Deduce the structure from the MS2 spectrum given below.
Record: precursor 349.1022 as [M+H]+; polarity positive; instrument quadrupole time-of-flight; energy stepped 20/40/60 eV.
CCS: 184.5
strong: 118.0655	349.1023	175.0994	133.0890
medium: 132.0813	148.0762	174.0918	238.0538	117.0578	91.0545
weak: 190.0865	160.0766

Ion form [M+H]+; neutral M computed as 349.1022 - 1.0073 = 348.0949.
Of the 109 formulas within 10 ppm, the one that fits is C17H17FN2O3S (+1.5 ppm, RDBE 10).
Sub-formulas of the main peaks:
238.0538 C11H12NO3S+, loss of C6H6FN
175.0994 C11H13NO+, loss of C6H5FNO2S
174.0918 C11H12NO+, loss of C6H6FNO2S
148.0762 C9H10NO+, loss of C8H8FNO2S
133.0890 C9H11N+, loss of C8H7FNO3S
132.0813 C9H10N+, loss of C8H8FNO3S
118.0655 C8H8N+, loss of C9H10FNO3S
117.0578 C8H7N+, loss of C9H11FNO3S
91.0545 C7H7+, loss of C10H11FN2O3S; benzyl/tropylium
What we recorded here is 1-acetyl-N-(3-fluorophenyl)-2-methyl-2,3-dihydro-1H-indole-5-sulfonamide, with formula C17H17FN2O3S and SMILES O=S(=O)(Nc1cccc(F)c1)c1ccc2c(c1)CC(C)N2C(C)=O.
